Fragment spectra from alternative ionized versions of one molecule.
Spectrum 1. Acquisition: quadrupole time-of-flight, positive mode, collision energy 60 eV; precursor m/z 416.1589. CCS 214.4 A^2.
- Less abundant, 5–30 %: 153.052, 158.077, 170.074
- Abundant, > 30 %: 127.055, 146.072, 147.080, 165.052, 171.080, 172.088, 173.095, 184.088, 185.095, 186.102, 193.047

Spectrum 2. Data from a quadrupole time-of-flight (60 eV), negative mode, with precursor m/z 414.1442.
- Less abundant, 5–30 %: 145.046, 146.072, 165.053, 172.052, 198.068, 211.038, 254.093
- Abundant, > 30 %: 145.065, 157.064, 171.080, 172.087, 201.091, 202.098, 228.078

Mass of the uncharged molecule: 415.1516 from 416.1589 as [M+H]+; 415.1515 from 414.1442 as [M-H]-.
formula: C22H20F3N3O2
fragments: from the [M+H]+ precursor, 186.102 C11H12N3+; 153.052 C9H7F2+; 147.080 C10H11O+
name: N-[2-(oxolan-2-yl)-1H-1,3-benzodiazol-5-yl]-2-[4-(trifluoromethyl)phenyl]cyclopropane-1-carboxamide
smiles: C1(C(=O)Nc2ccc3[nH]c(C4CCCO4)nc3c2)CC1c1ccc(C(F)(F)F)cc1
